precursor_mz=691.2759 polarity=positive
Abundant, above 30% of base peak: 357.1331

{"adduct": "[2M+Na]+", "formula": "C19H18N4O2", "fragments": "357.1331 C19H18N4NaO2+", "instrument": "Bruker timsTOF Pro 2", "collision_energy": "20 eV", "ccs": "251.1"}
